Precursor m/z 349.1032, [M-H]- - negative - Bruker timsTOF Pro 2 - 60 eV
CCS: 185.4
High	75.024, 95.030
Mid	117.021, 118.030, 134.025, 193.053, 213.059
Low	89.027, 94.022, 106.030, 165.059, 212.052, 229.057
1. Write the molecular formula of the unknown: C17H19FN2O3S
2. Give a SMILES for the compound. N(C)(C(C)C)S(=O)(=O)c1ccc(NC(=O)c2ccccc2F)cc1
